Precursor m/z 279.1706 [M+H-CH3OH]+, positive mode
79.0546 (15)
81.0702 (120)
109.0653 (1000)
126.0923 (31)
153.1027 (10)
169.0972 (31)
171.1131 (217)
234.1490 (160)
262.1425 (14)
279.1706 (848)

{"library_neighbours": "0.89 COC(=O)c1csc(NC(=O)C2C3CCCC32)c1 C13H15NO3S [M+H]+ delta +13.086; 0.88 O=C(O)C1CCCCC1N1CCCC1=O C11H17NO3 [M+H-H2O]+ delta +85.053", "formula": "C16H26N2O4", "fragments": "234.1490 C14H20NO2+; 171.1131 C8H15N2O2+; 169.0972 C8H13N2O2+; 109.0653 C7H9O+; 81.0702 C6H9+", "groups": "amide, methoxy, pyrrolidine", "smiles": "COC1(C(=O)N2CC3COCCC3(C(N)=O)C2)CCCCC1", "instrument": "Bruker timsTOF Pro 2", "collision_energy": "20 eV", "ccs": "164.8"}
